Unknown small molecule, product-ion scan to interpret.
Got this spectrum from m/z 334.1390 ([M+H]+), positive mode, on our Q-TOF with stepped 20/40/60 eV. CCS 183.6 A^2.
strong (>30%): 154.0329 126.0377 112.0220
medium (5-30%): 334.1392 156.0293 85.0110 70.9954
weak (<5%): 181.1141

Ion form [M+H]+; neutral M computed as 334.1390 - 1.0073 = 333.1317.
Note: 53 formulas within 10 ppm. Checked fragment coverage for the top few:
C14H21F2N3O2S -1.6 ppm, 100%
C11H19F4N3O4 +1.7 ppm, 97%
C17H20FN3OS +1.8 ppm, 100%
C15H25FNO2PS -3.1 ppm, 100%
C16H25ClFNOS -3.7 ppm, 100%
C14H21F2N3O2S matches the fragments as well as C17H20FN3OS; still, the formula is C17H20FN3OS (+1.8 ppm, RDBE 9).
My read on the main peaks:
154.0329 C7H8NOS+, loss of C10H13FN2
126.0377 C6H8NS+, loss of C11H13FN2O
112.0220 C5H6NS+, loss of C12H15FN2O
Result: 1-[4-(4-fluorophenyl)piperazin-1-yl]-3-(2-methyl-1,3-thiazol-4-yl)propan-1-one | C17H20FN3OS | C(Cc1csc(C)n1)C(=O)N1CCN(c2ccc(F)cc2)CC1
